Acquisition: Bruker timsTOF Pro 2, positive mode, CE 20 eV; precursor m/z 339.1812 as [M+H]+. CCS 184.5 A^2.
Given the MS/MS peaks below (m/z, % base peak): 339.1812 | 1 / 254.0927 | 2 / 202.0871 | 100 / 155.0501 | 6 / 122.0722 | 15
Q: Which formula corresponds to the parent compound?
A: C19H22N4O2
Q: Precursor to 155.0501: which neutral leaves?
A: C8H16N4O
Q: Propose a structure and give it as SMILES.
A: CN(C)Cc1nc(C(C)(C)NC(=O)c2ccc3ccccc3c2)no1
Q: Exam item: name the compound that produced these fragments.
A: N-(2-{5-[(dimethylamino)methyl]-1,2,4-oxadiazol-3-yl}propan-2-yl)naphthalene-2-carboxamide
